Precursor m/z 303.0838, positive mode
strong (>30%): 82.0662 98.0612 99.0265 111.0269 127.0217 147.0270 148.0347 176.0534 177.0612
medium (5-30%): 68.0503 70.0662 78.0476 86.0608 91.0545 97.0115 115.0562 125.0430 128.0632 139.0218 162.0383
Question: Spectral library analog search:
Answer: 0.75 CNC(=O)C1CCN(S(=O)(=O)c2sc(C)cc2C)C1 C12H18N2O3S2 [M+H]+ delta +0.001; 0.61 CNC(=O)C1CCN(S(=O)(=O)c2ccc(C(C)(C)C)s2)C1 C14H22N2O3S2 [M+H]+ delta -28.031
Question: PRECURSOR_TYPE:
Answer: [M+H]+
Question: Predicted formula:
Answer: C12H18N2O3S2
Question: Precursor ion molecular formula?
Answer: C12H19N2O3S2+
Question: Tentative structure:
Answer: CNC(=O)C1CCN(S(=O)(=O)c2cc(C)c(C)s2)C1
Question: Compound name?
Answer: 1-[(4,5-dimethylthiophen-2-yl)sulfonyl]-N-methylpyrrolidine-3-carboxamide
Question: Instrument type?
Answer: Bruker timsTOF Pro 2
Question: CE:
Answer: 60 eV
Question: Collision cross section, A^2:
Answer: 166.3
